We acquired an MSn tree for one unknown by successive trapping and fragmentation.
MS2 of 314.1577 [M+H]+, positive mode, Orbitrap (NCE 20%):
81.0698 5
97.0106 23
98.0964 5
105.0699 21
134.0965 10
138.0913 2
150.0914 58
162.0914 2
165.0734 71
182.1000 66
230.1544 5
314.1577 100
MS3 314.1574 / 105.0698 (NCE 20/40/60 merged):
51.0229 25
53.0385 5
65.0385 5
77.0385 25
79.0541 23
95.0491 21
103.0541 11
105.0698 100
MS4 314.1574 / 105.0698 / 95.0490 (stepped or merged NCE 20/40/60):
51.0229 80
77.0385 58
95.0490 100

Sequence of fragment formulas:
C19H24NOS+, minus C11H15NOS gives C8H9+
FORMULA	C19H23NOS
SMILES	Cc1cccc(CC(=O)NCC2(c3ccsc3)CCCC2)c1
